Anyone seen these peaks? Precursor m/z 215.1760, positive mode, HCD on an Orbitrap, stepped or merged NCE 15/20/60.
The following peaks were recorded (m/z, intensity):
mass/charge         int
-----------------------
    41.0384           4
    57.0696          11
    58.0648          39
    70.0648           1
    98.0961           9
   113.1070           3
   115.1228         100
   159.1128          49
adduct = [M+H]+
precursor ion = C11H23N2O2+
neutral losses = C4H8 (butene) to 159.1128; C5H8O2 (C5H8O2 (Boc group as isobutene + CO2)) to 115.1228
diagnostic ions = 57.0696 = butyl cation
formula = C11H22N2O2
rdbe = 2
groups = secondary amine, carbamate, piperazine
smiles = CC1CN(C(=O)OC(C)(C)C)C(C)CN1
